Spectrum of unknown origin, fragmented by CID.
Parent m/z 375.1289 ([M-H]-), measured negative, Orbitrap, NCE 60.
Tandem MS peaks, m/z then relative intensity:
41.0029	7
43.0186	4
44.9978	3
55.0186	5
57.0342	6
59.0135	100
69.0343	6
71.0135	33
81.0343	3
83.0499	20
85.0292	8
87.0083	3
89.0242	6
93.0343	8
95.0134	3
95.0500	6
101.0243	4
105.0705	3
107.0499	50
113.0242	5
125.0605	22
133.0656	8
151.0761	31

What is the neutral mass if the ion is [M-H]-? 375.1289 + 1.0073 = 376.1362 Da.
With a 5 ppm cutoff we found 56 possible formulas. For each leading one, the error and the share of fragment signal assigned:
C15H19F3N4O4 +0.9 ppm, 100%
C13H16N10O4 +1.5 ppm, 100%
C17H25FO6S +1.6 ppm, 100%
C16H24O10 -2.0 ppm, 100%
Rather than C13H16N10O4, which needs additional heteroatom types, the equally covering C16H24O10 is selected (-2.0 ppm, RDBE 5).
Fragment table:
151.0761 C9H11O2-, loss of C7H12O8
133.0656 C9H9O-, loss of C7H14O9
125.0605 C7H9O2-, loss of C9H14O8
107.0499 C7H7O-, loss of C9H16O9
93.0343 C6H5O-, loss of C10H18O9
85.0292 C4H5O2-, loss of C12H18O8
83.0499 C5H7O-, loss of C11H16O9
71.0135 C3H3O2-, loss of C13H20O8
59.0135 C2H3O2-, loss of C14H20O8; acetate or sugar cross-ring ion
Interpreted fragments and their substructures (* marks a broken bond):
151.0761 *C1=COC(*)C2C1CCC2(C)O
71.0135 *C=C(*)C(=O)O
Structural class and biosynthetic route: Terpenoids > Monoterpenoids
Conclusion: Mussaenosidic acid, C16H24O10, CC1(O)CCC2C(C(=O)O)=COC(OC3OC(CO)C(O)C(O)C3O)C21.
